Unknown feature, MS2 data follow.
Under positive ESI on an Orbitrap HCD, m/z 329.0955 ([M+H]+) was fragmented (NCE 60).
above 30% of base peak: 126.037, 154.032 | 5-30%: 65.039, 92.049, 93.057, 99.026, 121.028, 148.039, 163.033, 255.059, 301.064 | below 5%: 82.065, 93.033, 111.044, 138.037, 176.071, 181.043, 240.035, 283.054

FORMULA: C17H16N2O3S
NAME: ethyl 3-[(5,6-dimethylthieno[2,3-d]pyrimidin-4-yl)oxy]benzoate
SMILES: CCOC(=O)c1cccc(Oc2ncnc3sc(C)c(C)c23)c1
